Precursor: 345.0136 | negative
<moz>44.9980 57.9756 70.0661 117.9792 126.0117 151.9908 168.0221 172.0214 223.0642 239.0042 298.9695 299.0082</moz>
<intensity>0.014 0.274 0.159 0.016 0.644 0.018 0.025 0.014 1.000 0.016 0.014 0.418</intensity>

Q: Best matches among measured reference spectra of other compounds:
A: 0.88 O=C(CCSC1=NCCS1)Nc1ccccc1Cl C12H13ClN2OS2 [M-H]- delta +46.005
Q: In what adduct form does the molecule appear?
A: [M+HCOO]-
Q: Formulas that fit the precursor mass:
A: C12H13ClN2OS2 (-1.3 ppm), C10H9N2O7P (+2.2 ppm), C13H14ClO2PS (+4.4 ppm), C15H6F2N2OS (-5.0 ppm); 43 CHNOPSFCl formulas within 5 ppm
Q: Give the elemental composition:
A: C12H13ClN2OS2
Q: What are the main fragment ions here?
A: 299.0082 C12H12ClN2OS2-; 126.0117 C6H5ClN-; 57.9756 CNS-
Q: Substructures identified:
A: amide, thioether, benzene ring, aryl chloride
Q: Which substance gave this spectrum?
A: N-(4-chlorophenyl)-3-(4,5-dihydro-1,3-thiazol-2-ylsulfanyl)propanamide
Q: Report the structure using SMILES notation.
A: C1CSC(SCCC(=O)Nc2ccc(Cl)cc2)=N1
Q: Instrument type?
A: Orbitrap ID-X, MSn scans merged into one pseudo-MS2
Q: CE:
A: merged NCE 15/20/40/60
